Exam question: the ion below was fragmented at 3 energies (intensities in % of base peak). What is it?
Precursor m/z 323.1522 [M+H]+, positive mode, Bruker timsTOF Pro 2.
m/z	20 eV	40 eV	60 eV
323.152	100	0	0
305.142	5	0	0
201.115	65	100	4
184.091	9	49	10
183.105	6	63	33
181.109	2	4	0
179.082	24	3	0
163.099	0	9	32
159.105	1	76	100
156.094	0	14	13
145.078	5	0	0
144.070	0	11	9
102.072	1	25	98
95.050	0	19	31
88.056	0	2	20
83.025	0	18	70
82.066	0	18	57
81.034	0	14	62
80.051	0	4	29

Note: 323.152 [C15H20FN4O3+] is the top peak at low CE, replaced by 159.105 [C6H12FN4+] once the energy is high.
fragments	201.115 C8H14FN4O+, 183.105 C8H12FN4+, 179.082 C9H11N2O2+, 159.105 C6H12FN4+, 156.094 C7H11FN3+, 144.070 C6H9FN2O+, 102.072 C5H9FN+, 95.050 C6H7O+
formula	C15H19FN4O3
smiles	n1nc(N2CC(F)CC2CNC(=O)CCc2ccoc2)oc1C
